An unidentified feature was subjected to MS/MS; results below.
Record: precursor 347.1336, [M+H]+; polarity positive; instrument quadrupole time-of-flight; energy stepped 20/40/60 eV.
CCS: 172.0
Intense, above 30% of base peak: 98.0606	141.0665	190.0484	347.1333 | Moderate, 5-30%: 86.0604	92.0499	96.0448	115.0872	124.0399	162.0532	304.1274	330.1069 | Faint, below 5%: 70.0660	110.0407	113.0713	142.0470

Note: [M+H]+ assumed; M = 347.1336 - 1.0073 = 346.1263 Da.
76 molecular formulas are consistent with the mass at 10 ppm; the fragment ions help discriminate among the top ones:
C10H19N8O4P -1.1 ppm, 87%
C11H19ClN8O3 -1.6 ppm, 85%
C12H22F3N2O4P -1.7 ppm, 75%
C14H17F3N4O3 +3.0 ppm, 99%
C12H22N6O2S2 +5.1 ppm, 97%
The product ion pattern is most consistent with C14H17F3N4O3 (mass error +3.0 ppm, RDBE 7).
Peak-by-peak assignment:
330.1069 C14H15F3N3O3+, loss of ammonia (H3N)
304.1274 C13H17F3N3O2+, loss of isocyanic acid (CHNO)
190.0484 C8H7F3NO+, loss of C6H11N3O2
115.0872 C5H11N2O+, loss of C9H7F3N2O2
98.0606 C5H8NO+, loss of C9H10F3N3O2
92.0499 C6H6N+, loss of C8H12F3N3O3
86.0604 C4H8NO+, loss of C10H10F3N3O2
Note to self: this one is NC(=O)C1CCN(C(=O)NCc2cccnc2OCC(F)(F)F)C1, C14H17F3N4O3.
